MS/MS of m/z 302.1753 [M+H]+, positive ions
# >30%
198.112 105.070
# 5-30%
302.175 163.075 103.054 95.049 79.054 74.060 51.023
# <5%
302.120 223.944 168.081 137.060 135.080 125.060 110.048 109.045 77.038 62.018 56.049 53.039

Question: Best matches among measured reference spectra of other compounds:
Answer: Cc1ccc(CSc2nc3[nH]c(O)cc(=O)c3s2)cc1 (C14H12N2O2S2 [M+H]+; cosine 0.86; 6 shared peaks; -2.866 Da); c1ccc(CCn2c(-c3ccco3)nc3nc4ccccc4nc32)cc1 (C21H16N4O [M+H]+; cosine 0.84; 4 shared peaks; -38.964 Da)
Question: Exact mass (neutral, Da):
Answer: 301.1678
Question: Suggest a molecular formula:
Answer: C18H23NO3
Question: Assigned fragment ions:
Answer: 198.112 C10H16NO3+, 163.075 C10H11O2+, 105.070 C8H9+, 103.054 C8H7+, 95.049 C6H7O+, 79.054 C6H7+, 74.060 C3H8NO+, 56.049 C3H6N+
Question: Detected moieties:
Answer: alcohol; methoxy; secondary amine; benzene ring
Question: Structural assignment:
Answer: COc1cccc(OCC(O)CNC(C)c2ccccc2)c1
Question: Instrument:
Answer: Orbitrap ID-X, MSn scans merged into one pseudo-MS2
Question: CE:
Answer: NCE 20/30/40/60 merged
